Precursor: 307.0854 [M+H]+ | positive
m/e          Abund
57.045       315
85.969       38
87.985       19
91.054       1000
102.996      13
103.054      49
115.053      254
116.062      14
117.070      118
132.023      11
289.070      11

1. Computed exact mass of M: 306.0787
2. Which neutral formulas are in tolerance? C10H18ClF3N2OS (+0.3 ppm), C16H10F4N2 (+0.4 ppm), C13H14N4O3S (-1.8 ppm), C13H20ClO4P (-2.1 ppm), C13H12ClFN6 (-4.8 ppm); 31 CHNOPSFCl formulas within 5 ppm
3. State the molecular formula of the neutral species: C13H14N4O3S
4. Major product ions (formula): 91.054 C7H7+, 85.969 C2NOS+, 57.045 C2H5N2+
5. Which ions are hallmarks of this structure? 91.054 = benzyl/tropylium
6. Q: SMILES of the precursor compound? CNC(=O)NC(=O)CSc1nnc(Cc2ccccc2)o1
7. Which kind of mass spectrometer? Orbitrap ID-X
8. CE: 60% (normalized)
